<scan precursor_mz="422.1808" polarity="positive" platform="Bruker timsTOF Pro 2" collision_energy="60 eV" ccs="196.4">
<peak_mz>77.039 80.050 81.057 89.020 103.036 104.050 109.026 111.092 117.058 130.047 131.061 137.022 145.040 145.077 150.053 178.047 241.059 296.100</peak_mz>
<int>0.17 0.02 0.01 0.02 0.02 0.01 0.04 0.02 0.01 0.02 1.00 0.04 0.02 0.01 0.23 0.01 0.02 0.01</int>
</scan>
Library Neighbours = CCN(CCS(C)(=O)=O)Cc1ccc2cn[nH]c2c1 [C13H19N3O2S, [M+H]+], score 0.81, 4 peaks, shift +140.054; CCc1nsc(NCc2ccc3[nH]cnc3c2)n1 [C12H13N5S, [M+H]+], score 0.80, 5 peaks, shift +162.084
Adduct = [M+H]+
Neutral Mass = 421.1726
Candidate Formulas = C20H22F3N5O2 (+2.3 ppm), C15H23ClF3N9 (+4.3 ppm), C22H29ClFN3S (-4.6 ppm); 135 CHNOPSFCl formulas within 10 ppm
Formula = C20H22F3N5O2
Fragments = 150.053 C6H7F3N+; 109.026 C4H4F3+; 77.039 C6H5+
Smiles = c1ccc(-c2noc(C3(C(F)(F)F)CCN(CC(=O)N(CC)CCC#N)C3)n2)cc1
